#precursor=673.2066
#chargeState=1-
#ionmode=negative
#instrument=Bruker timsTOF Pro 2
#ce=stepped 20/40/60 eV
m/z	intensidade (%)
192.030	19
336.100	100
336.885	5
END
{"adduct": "[2M-H]-", "precursor_ion": "C36H29N6O8-", "formula": "C18H15N3O4", "name": "methyl 3-hydroxy-4-[3-(1H-imidazol-1-yl)benzamido]benzoate", "smiles": "COC(=O)c1ccc(NC(=O)c2cccc(-n3ccnc3)c2)c(O)c1"}
